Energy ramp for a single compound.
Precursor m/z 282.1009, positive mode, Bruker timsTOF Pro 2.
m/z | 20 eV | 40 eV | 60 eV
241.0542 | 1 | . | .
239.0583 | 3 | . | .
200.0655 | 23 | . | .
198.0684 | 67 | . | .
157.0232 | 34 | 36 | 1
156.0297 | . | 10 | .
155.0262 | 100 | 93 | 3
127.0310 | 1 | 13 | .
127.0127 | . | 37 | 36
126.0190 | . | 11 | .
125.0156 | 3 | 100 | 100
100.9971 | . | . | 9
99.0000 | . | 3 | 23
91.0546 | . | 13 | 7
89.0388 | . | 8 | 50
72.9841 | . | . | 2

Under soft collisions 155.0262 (C8H8ClO+) leads; under hard collisions 125.0156 (C7H6Cl+) leads.
1. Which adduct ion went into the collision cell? [M+H]+
2. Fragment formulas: 198.0684 C10H13ClNO+; 155.0262 C8H8ClO+; 127.0310 C7H8Cl+; 125.0156 C7H6Cl+; 99.0000 C5H4Cl+; 91.0546 C7H7+; 89.0388 C7H5+
3. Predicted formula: C13H16ClN3O2
4. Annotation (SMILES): C(c1nnc(C)o1)N(C)Cc1cc(Cl)ccc1OC
